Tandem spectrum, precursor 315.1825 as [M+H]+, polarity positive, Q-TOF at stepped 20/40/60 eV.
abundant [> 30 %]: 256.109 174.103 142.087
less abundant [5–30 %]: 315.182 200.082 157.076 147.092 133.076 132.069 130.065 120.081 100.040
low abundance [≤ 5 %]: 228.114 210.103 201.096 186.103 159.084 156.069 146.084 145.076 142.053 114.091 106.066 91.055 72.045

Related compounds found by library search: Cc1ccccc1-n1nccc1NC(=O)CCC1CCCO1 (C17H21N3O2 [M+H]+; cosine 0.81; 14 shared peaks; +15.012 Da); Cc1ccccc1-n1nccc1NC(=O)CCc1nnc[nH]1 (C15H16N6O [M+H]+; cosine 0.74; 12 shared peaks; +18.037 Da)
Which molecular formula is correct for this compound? C17H22N4O2
Proposed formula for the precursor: C17H23N4O2+
Number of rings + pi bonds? 9
Groups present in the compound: amide; benzene ring; pyrazole
Translate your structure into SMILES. CCCNC(=O)CCC(=O)Nc1ccnn1-c1ccccc1C
